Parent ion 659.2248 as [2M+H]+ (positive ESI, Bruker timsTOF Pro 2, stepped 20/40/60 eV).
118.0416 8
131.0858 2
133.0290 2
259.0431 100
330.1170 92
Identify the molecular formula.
C18H19NO3S
Which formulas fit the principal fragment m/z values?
330.1170 C18H20NO3S+, 259.0431 C14H11O3S+, 118.0416 C8H6O+
Functional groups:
amide, sulfone, benzene ring
Proposed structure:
CN(C(=O)c1cccc(CS(=O)(=O)c2ccccc2)c1)C1CC1
Annotated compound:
3-[(benzenesulfonyl)methyl]-N-cyclopropyl-N-methylbenzamide
